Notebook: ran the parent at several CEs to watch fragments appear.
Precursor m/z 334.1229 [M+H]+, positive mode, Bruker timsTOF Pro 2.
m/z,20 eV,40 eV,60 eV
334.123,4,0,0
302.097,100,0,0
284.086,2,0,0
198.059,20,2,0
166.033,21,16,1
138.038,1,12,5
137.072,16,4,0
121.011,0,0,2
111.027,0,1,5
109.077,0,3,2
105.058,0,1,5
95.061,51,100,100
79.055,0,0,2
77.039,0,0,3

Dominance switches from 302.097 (C15H16N3O2S+) to 95.061 (C5H7N2+) across the collision energy range.
Label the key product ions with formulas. 302.097 C15H16N3O2S+, 198.059 C9H12NO2S+, 166.033 C8H8NOS+, 138.038 C7H8NS+, 137.072 C7H9N2O+, 95.061 C5H7N2+
Formula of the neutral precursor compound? C16H19N3O3S
Q: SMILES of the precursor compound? COC(=O)c1c(C2CC2)csc1NC(=O)CCc1cnn(C)c1
